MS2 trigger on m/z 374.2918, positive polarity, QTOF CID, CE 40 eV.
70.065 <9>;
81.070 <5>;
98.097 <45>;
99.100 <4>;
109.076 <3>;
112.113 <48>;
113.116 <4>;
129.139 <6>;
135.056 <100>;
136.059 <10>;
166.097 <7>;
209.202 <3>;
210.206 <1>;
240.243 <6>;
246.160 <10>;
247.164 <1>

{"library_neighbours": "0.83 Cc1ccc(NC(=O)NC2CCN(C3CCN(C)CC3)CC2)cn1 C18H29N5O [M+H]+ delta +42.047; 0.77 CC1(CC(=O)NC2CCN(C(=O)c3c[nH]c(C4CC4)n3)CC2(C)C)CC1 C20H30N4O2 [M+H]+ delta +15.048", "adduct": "[M+H]+", "candidate_formulas": "C21H35N5O (+1.0 ppm), C19H40N3O2P (-3.5 ppm), C16H35F4N5 (+4.5 ppm), C20H39NO5 (+4.6 ppm), C21H40FNOS (+8.2 ppm); 9 CHNOPSFCl formulas within 10 ppm", "formula": "C21H35N5O", "precursor_ion": "C21H36N5O+", "groups": "tertiary amine, urea, pyridine, piperidine", "smiles": "Cc1cc(NC(=O)N(C)C2CCCCC2N(C)C2CCN(C)CC2)ccn1"}
